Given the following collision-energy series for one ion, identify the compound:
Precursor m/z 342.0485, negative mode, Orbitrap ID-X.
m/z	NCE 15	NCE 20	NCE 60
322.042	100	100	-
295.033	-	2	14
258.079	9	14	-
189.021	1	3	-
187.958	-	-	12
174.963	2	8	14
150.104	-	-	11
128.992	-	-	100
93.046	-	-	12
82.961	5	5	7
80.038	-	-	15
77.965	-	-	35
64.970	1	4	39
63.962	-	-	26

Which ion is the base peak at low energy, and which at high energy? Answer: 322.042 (C14H13ClN3O2S-) and 128.992 (C6H3ClF-), respectively.
Adduct: [M-H]-
Fragments: 322.042 C14H13ClN3O2S-; 295.033 C13H12ClN2O2S-; 187.958 C6H3ClNO2S-; 174.963 C6H4ClO2S-; 150.104 C8H12N3-; 128.992 C6H3ClF-; 93.046 C5H5N2-; 80.038 C4H4N2-
Formula: C14H15ClFN3O2S
Smiles: O=S(=O)(c1cc(Cl)ccc1F)N1CCCC(c2ncc[nH]2)C1
